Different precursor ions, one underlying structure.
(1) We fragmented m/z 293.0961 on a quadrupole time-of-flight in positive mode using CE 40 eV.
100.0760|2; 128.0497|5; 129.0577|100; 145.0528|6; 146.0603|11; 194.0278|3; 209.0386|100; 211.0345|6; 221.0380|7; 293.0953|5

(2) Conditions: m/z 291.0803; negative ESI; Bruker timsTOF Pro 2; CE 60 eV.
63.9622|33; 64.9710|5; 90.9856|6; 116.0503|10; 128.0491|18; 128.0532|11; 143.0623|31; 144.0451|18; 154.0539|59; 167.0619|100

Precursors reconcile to 292.0888 from 293.0961 as [M+H]+; 292.0876 from 291.0803 as [M-H]-.
Q: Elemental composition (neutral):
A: C14H16N2O3S
Q: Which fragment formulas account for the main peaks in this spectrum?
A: from the [M-H]- precursor, 128.0491 C9H6N-; 90.9856 C2H3O2S-; 64.9710 HO2S-; 63.9622 O2S-
Q: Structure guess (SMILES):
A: c1ccc2c(S(=O)(=O)NC3CCOCC3)cccc2n1
